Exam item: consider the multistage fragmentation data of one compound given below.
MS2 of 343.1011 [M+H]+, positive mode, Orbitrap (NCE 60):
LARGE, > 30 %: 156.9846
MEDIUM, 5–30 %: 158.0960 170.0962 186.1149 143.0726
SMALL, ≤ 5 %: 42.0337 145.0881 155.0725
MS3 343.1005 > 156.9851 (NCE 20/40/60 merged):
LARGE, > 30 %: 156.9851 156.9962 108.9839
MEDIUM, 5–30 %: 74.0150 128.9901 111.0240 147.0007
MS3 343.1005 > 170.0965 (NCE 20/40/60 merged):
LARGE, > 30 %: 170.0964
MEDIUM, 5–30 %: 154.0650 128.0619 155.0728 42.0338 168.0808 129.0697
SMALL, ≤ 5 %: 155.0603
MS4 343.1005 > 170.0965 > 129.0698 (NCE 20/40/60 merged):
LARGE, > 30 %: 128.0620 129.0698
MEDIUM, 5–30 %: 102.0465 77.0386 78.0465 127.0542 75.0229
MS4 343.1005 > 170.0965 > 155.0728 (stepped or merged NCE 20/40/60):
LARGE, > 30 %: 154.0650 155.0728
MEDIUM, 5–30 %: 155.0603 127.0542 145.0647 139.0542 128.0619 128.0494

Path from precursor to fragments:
C19H17ClFN2O+ -(C12H14N2)-> C7H3ClFO+
C19H17ClFN2O+ -(C7H5ClFNO)-> C12H12N+ -(C2H3N)-> C10H9+
C19H17ClFN2O+ -(C7H5ClFNO)-> C12H12N+ -(CH3)-> C11H9N+
Formula: C19H16ClFN2O
Smiles: Cn1cc2c3c(cccc31)CN(C(=O)c1cc(F)ccc1Cl)CC2
Name: (2-CHLORO-5-FLUOROPHENYL)(1-METHYL-1,3,4,6-TETRAHYDRO-5H-AZEPINO[5,4,3-CD]INDOL-5-YL)METHANONE
